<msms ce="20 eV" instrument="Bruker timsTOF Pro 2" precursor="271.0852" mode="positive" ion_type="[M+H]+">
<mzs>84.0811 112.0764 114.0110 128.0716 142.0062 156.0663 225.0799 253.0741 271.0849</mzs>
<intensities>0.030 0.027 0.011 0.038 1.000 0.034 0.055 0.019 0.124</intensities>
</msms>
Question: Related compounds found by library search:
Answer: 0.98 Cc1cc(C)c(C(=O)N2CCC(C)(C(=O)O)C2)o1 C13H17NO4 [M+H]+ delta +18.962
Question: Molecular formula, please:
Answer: C12H15ClN2O3
Question: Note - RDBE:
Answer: 6
Question: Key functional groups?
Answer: carboxylic acid, amide, pyrrolidine, aryl chloride
Question: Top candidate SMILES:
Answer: Cn1cc(Cl)cc1C(=O)N1CCC(C)(C(=O)O)C1
